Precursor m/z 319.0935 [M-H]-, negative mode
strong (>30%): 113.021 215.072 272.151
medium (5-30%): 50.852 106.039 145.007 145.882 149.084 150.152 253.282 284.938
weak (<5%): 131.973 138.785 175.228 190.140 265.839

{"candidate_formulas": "C13H18F2N2O3S (+0.5 ppm), C18H21ClOS (+1.9 ppm), C12H17FN2O7 (-3.8 ppm), C10H20Cl2F2N4O (+8.0 ppm); 70 CHNOPSFCl formulas within 10 ppm", "formula": "C13H18F2N2O3S", "precursor_ion": "C13H17F2N2O3S-", "fragments": "145.007 C4H5N2O2S-, 113.021 C6H3F2-", "smiles": "CCCCS(=O)(=O)NCCNC(=O)c1c(F)cccc1F", "instrument": "Bruker timsTOF Pro 2", "collision_energy": "stepped 20/40/60 eV", "ccs": "177.4"}
